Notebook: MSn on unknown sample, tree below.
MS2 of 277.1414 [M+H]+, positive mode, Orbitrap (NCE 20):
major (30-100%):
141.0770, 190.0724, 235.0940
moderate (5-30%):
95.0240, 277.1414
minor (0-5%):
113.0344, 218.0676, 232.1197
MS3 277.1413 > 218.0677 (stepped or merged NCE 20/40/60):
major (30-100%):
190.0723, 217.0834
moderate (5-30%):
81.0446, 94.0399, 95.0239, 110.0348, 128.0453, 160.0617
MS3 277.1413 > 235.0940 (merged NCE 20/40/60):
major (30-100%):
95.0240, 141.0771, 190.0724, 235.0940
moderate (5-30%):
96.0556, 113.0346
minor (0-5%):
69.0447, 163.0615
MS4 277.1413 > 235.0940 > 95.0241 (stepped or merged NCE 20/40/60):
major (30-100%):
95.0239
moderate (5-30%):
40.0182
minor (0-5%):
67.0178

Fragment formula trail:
C12H17N6O2+ -(C3H9N)-> C9H8N5O2+
C12H17N6O2+ -(C3H6)-> C9H11N6O2+ -(C5H8N4O)-> C4H3N2O+
MolecularFormula: C12H16N6O2
What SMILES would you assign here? CC(C)n1nccc1C(=O)Nc1cnn(CC(N)=O)c1
State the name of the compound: N-[1-(carbamoylmethyl)-1H-pyrazol-4-yl]-1-(propan-2-yl)-1H-pyrazole-5-carboxamide
